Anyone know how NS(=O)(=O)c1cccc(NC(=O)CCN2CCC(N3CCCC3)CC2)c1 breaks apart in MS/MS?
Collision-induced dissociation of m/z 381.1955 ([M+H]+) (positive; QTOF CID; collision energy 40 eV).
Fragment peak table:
Mz 70.066 Int 10 (C4H8N+)
Mz 84.045 Int 9 (C4H6NO+)
Mz 96.081 Int 100 (C6H10N+)
Mz 98.097 Int 9 (C6H12N+)
Mz 110.097 Int 26 (C7H12N+)
Mz 112.112 Int 29 (C7H14N+)
Mz 138.092 Int 26 (C8H12NO+)
Mz 185.039 Int 16
Mz 199.018 Int 13
Mz 227.049 Int 28
Mz 310.123 Int 91 (C14H20N3O3S+)
CCS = 183.8
